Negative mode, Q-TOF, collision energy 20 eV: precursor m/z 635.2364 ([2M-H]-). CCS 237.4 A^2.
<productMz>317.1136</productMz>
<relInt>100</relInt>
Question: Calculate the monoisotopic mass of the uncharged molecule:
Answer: 318.1216
Question: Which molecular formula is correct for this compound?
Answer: C16H18N2O5
